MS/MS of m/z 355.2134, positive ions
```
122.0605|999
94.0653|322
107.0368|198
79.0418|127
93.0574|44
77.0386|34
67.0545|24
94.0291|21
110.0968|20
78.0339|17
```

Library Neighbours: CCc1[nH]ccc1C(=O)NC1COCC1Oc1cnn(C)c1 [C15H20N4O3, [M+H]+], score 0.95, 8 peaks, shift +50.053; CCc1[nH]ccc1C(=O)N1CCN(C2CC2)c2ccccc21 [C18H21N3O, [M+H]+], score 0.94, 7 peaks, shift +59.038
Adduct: [M+H]+
Formula: C20H26N4O2
Fragments: 122.0605 C7H8NO+, 94.0653 C6H8N+, 93.0574 C6H7N+, 79.0418 C5H5N+, 77.0386 C6H5+
Smiles: C1(Cc2noc(C34CCCC3CN(C(=O)c3cc[nH]c3CC)C4)n2)CC1
Instrument: Bruker timsTOF Pro 2
Collision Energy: 60 eV
Ccs: 183.7
